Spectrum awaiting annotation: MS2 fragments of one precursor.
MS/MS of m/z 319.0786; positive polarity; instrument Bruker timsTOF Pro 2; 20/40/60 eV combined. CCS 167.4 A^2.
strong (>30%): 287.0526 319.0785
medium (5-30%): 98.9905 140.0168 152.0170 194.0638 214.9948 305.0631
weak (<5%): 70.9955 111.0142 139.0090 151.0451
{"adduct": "[M+H]+", "formula": "C12H18N2O4S2", "smiles": "COC(=O)c1nc(CCNS(=O)(=O)C2(C)CC2)sc1C"}
